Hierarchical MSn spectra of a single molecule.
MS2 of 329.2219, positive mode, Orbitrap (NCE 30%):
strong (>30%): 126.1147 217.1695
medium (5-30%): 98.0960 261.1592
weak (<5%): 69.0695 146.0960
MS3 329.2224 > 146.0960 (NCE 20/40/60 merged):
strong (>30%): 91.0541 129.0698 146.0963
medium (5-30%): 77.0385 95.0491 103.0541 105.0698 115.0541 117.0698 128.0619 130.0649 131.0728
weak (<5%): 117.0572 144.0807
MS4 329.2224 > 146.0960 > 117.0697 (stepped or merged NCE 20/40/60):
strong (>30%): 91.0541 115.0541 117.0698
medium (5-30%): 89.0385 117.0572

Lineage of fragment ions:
C20H29N2O2+ -(C10H17NO2)-> C10H12N+ -(CH3N)-> C9H9+
Q: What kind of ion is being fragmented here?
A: [M+H]+
Q: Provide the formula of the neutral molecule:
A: C20H28N2O2
Q: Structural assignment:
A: O=C(OC1CCCC1)N1CCN(C2CC2)CC1Cc1ccccc1
